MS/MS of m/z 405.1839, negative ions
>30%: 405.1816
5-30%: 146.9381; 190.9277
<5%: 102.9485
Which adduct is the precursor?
[M-H]-
Write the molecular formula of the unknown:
C23H31ClO4
Instrument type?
Orbitrap ID-X
Energy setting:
20% (normalized)
